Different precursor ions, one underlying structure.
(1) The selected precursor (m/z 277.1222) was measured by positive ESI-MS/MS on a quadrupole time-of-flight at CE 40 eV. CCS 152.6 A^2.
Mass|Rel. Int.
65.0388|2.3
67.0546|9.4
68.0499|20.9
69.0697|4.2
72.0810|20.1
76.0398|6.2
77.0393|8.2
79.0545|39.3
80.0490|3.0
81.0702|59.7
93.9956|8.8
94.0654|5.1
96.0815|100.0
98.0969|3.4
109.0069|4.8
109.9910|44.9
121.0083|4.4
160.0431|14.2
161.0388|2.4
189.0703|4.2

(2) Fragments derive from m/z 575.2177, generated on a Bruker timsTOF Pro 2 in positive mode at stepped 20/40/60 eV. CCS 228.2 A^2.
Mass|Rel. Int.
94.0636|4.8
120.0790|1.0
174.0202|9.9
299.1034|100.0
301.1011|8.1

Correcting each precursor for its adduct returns 276.1149 from 277.1222 as [M+H]+; 276.1142 from 575.2177 as [2M+Na]+.
Anyone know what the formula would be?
C11H20N2O4S
For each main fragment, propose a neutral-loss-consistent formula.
from the [2M+Na]+ precursor, 299.1034 C11H20N2NaO4S+; 174.0202 C4H9NNaO3S+; 94.0636 C4H9NNa+
Connectivity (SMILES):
CC(C)N(CC(=O)O)S(=O)(=O)N1CC2CCC1C2
